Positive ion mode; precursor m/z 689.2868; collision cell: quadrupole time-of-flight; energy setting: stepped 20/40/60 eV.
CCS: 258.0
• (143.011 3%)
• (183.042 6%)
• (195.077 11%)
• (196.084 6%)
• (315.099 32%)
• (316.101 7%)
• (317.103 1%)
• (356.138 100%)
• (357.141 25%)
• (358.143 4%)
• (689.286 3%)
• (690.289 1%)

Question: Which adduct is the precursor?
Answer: [2M+Na]+
Question: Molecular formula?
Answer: C20H19N3O2
Question: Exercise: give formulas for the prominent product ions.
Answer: 356.138 C20H19N3NaO2+, 196.084 C10H11N3Na+, 183.042 C10H8NaO2+
Question: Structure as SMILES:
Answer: C=CCOc1ccccc1C(=O)Nc1nn(-c2ccccc2)cc1C
